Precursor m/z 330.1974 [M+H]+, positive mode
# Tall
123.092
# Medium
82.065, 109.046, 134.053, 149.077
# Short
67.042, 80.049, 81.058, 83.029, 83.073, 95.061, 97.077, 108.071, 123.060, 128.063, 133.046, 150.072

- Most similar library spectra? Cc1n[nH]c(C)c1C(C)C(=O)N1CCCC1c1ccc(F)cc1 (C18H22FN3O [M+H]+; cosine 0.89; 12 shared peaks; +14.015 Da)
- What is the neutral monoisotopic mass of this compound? 329.1903
- Anyone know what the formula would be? C19H24FN3O
- Diagnostic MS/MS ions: 109.046 = fluorobenzyl
- Enter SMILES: Cc1n[nH]c(C)c1C(C)CC(=O)N1CCc2cc(F)ccc2C1C
- Which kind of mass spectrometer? Bruker timsTOF Pro 2
- Which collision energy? 60 eV
- CCS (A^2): 184.4
